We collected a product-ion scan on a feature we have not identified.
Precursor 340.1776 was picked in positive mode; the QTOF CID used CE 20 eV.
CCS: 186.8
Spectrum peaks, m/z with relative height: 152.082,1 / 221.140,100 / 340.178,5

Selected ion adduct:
[M+H]+
State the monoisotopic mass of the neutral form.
339.1695
Precursor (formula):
C18H22N5O2+
Which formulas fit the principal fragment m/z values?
221.140 C11H17N4O+
Calculated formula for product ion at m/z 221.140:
C11H17N4O+
Proposed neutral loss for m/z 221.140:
C7H5NO
Neutral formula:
C18H21N5O2
Double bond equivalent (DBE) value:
11
Which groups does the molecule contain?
methoxy, tertiary amine, benzene ring, piperazine
Best-matching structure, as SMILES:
n1c(OC)cncc1N1CCN(C(C)c2nc3ccccc3o2)CC1
